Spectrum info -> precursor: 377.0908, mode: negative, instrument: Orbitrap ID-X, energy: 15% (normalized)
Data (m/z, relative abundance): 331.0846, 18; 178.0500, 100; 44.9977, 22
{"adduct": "[M+HCOO]-", "neutral_mass": "332.0928", "candidate_formulas": "C12H22F2O4S2 (-0.5 ppm), C17H17ClN2O3 (-0.5 ppm), C9H21ClN4O5S (+1.4 ppm), C12H14F2N4O5 (-1.9 ppm), C12H26Cl2N2S2 (+3.5 ppm); 37 CHNOPSFCl formulas within 5 ppm", "formula": "C17H17ClN2O3", "precursor_ion": "C18H18ClN2O5-", "smiles": "Cc1ccc(N2CC(C(=O)NCc3ccco3)CC2=O)cc1Cl", "name": "1-(3-chloro-4-methylphenyl)-N-(furan-2-ylmethyl)-5-oxopyrrolidine-3-carboxamide"}
